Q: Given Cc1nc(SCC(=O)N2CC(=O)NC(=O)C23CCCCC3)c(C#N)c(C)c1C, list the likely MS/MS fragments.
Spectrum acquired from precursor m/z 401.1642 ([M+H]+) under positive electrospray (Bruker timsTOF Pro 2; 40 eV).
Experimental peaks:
DOMINANT (30-100%): 191.0646 [C10H11N2S+]. INTERMEDIATE (5-30%): 193.0612 [C9H9N2O3+]	219.0593 [C11H11N2OS+]. MINOR (0-5%): 145.0764 [C9H9N2+].
Ion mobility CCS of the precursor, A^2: 198.5
